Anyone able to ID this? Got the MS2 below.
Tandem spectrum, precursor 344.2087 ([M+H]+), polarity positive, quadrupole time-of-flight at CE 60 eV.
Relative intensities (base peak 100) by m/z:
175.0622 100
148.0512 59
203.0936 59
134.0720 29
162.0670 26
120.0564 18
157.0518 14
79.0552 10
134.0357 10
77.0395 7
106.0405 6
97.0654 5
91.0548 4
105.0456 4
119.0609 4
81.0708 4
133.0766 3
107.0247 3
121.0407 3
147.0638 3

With [M+H]+ as the ion type, we get M = 344.2087 - 1.0073 = 343.2014.
A 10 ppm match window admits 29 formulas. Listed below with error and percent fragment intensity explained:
C18H25N5O2 +1.7 ppm, 99%
C16H30N3O3P -3.1 ppm, 75%
C13H26ClN9 +4.2 ppm, 94%
C17H29NO6 +5.6 ppm, 69%
C16H24F3N5 +8.9 ppm, 92%
Top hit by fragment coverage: C18H25N5O2 [+1.7 ppm, RDBE 9]
Peak-by-peak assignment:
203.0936 C10H11N4O+, loss of C8H15NO
175.0622 C8H7N4O+, loss of C10H19NO
162.0670 C8H8N3O+, loss of C10H18N2O
157.0518 C8H5N4+, loss of C10H21NO2
148.0512 C7H6N3O+, loss of C11H20N2O
134.0720 C7H8N3+, loss of C11H18N2O2
134.0357 C6H4N3O+, loss of C12H22N2O
120.0564 C6H6N3+, loss of C12H20N2O2
79.0552 C6H7+, loss of C12H19N5O2
Cleaved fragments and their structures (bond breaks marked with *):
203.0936 *C(=O)c1cn(C)nc1-c1cnn(CC)c1
175.0622 *C(=O)c1cn(C)nc1-c1cnn(*)c1
Answer: C18H25N5O2, CCn1cc(-c2nn(C)cc2C(=O)NC2CCOC3(CCC3)C2)cn1
